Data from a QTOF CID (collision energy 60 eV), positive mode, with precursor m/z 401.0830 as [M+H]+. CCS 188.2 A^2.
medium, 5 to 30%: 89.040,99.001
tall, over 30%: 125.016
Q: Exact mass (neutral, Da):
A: 400.0745
Q: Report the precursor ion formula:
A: C21H19Cl2N2O2+
Q: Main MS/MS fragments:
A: 125.016 C7H6Cl+; 89.040 C7H5+
Q: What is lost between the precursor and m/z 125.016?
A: C14H13ClN2O2
Q: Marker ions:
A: 125.016 = chlorobenzyl
Q: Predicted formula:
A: C21H18Cl2N2O2
Q: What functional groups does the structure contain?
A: amide, benzene ring, pyridine, aryl chloride
Q: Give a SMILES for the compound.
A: CN(Cc1ccc(Cl)cc1)C(=O)c1ccc(=O)n(Cc2ccccc2Cl)c1
